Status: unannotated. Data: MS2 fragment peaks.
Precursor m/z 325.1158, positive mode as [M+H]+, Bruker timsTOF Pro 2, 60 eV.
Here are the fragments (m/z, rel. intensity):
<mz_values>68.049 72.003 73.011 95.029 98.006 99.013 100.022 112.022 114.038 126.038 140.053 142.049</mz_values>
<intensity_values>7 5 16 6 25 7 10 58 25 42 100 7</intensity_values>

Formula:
C14H20N4OS2
Canonical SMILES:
CCC(NC(=O)NCC(C)c1nccs1)c1nc(C)cs1
